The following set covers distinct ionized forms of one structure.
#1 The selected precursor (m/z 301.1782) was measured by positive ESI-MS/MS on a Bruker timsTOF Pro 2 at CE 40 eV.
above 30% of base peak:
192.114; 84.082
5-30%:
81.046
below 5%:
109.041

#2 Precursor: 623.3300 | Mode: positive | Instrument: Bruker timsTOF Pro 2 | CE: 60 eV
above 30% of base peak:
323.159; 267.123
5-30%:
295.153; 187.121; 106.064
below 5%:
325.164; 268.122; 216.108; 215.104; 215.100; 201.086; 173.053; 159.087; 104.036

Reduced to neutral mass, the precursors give 300.1709 from 301.1782 as [M+H]+; 300.1704 from 623.3300 as [2M+Na]+.
MolecularFormula:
C15H20N6O
What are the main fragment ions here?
from the [M+H]+ precursor, 192.114 C10H14N3O+, 84.082 C5H10N+, 81.046 C4H5N2+
Any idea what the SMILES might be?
O=C(Cc1ccn[nH]1)N1CCCC1Cn1cc(C2CC2)nn1
